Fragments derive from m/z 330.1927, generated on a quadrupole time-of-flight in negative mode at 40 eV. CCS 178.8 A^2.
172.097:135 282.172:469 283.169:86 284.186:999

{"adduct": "[M+HCOO]-", "neutral_mass": "285.1940", "formula": "C15H27NO4", "neutral_losses": "CH2O2 (formic acid from the adduct) to 284.186", "groups": "amide; alcohol; methoxy", "smiles": "COCC1(C(=O)NC2CCCCCC2O)CCOCC1"}
